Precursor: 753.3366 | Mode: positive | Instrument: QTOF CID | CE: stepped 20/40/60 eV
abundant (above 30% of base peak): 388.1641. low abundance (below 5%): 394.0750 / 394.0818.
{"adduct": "[2M+Na]+", "neutral_mass": "365.1739", "formula": "C21H23N3O3", "rdbe": "12"}
